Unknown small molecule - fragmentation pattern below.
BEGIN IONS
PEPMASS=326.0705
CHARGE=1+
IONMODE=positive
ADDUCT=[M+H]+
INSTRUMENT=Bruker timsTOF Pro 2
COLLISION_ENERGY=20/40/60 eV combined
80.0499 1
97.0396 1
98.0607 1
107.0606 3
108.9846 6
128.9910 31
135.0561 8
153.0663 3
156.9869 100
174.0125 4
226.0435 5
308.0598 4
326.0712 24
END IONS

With [M+H]+ as the ion type, we get M = 326.0705 - 1.0073 = 325.0632.
Taking C14H13ClFN3O3 from the 79 candidates at 10 ppm (+0.9 ppm error, RDBE 9).
Interpretation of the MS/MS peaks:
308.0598 C14H12ClFN3O2+, loss of water (H2O)
226.0435 C11H10ClFNO+, loss of C3H4N2O2
174.0125 C7H6ClFNO+, loss of C7H8N2O2
156.9869 C7H3ClFO+, loss of C7H11N3O2
153.0663 C7H9N2O2+, loss of C7H5ClFNO
128.9910 C6H3ClF+, loss of C8H11N3O3
Each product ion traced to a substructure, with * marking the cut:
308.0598 *CC(NC(=O)c1cccc(F)c1Cl)C(C*)Oc1cn[nH]c1
174.0125 *NC(=O)c1cccc(F)c1Cl
156.9869 *C(=O)c1cccc(F)c1Cl
153.0663 *C1COCC1Oc1cn[nH]c1
In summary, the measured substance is c1(Cl)c(F)cccc1C(=O)NC1COCC1Oc1cn[nH]c1, of composition C14H13ClFN3O3.
